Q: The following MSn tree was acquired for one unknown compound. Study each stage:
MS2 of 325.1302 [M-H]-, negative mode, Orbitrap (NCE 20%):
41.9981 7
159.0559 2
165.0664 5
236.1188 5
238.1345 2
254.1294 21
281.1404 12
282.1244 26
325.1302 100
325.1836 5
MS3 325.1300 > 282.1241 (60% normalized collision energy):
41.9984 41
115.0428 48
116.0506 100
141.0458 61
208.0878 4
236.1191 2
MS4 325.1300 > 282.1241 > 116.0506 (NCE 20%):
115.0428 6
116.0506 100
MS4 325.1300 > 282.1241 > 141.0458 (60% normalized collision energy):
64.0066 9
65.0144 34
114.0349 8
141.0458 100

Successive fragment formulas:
C17H17N4O3- -(CHNO)-> C16H16N3O2- -(C8H10N2O2)-> C8H6N-
C17H17N4O3- -(CHNO)-> C16H16N3O2- -(C7H11NO2)-> C9H5N2-
formula	C17H18N4O3
smiles	O=C1NC(=O)C2(CCCCC2NC(=O)c2cc3ccccc3[nH]2)N1
